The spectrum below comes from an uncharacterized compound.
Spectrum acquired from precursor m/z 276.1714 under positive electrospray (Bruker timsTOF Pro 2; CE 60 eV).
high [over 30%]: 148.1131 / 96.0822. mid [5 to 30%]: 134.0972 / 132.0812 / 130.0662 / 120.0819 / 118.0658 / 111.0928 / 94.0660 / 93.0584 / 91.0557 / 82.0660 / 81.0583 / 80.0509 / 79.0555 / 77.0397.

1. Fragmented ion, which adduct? [M+H]+
2. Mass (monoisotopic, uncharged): 275.1634
3. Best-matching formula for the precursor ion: C15H22N3O2+
4. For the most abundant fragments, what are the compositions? 148.1131 C10H14N+; 134.0972 C9H12N+; 96.0822 C6H10N+; 94.0660 C6H8N+; 81.0583 C5H7N+; 80.0509 C5H6N+; 79.0555 C6H7+; 77.0397 C6H5+
5. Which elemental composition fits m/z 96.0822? C6H10N+
6. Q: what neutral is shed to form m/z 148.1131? C5H8N2O2
7. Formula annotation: C15H21N3O2
8. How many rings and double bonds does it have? 7
9. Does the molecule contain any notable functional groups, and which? alcohol; tertiary amine; piperidine; alkyne
10. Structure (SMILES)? CC#CCN1CCCC(O)(Cc2nc(C3CC3)no2)C1
